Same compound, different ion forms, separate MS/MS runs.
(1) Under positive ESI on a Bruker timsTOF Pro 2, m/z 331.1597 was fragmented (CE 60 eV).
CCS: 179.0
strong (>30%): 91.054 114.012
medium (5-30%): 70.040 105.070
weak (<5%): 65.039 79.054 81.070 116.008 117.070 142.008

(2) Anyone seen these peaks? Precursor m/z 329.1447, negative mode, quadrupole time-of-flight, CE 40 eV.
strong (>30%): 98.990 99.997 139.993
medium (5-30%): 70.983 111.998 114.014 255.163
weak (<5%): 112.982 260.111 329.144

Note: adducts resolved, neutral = 330.1524 from 331.1597 as [M+H]+; 330.1520 from 329.1447 as [M-H]-.
State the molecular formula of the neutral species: C17H22N4OS. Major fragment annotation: from the [M-H]- precursor, 139.993 C4H2N3OS-, 114.014 C3H4N3S-, 111.998 C3H2N3S-, 99.997 C2H2N3S-, 98.990 C4H3OS-. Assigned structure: c1ccccc1CC1CCCCC1NC(=O)CSc1nnc[nH]1. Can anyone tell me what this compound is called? N-(2-benzylcyclohexyl)-2-(4H-1,2,4-triazol-3-ylsulfanyl)acetamide.
